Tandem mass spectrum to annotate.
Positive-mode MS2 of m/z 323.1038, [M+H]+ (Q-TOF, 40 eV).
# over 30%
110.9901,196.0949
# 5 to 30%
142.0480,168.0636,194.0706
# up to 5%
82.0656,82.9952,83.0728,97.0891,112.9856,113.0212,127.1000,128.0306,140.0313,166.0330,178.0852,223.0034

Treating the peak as [M+H]+ leaves a neutral of 323.1038 - 1.0073 = 322.0965 Da.
Elemental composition C13H17F3N2O2S (+0.7 ppm, RDBE 5), picked from 71 formulas within 10 ppm.
Peak-by-peak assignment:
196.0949 C8H13F3NO+, loss of C5H5NOS
168.0636 C6H9F3NO+, loss of C7H9NOS
142.0480 C4H7F3NO+, loss of C9H11NOS
140.0313 C4H5F3NO+, loss of C9H13NOS
110.9901 C5H3OS+, loss of C8H15F3N2O
97.0891 C6H11N+, loss of C7H7F3NO2S
82.9952 C4H3S+, loss of C9H15F3N2O2
Which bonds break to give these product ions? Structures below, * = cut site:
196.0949 *C1CCN(CC(O)C(F)(F)F)CC1
110.9901 *C(=O)c1ccsc1
97.0891 *CN1CCC(*)CC1
82.9952 *c1ccsc1
Confirmed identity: N-[1-(3,3,3-trifluoro-2-hydroxypropyl)piperidin-4-yl]thiophene-3-carboxamide, C13H17F3N2O2S, O=C(NC1CCN(CC(O)C(F)(F)F)CC1)c1ccsc1
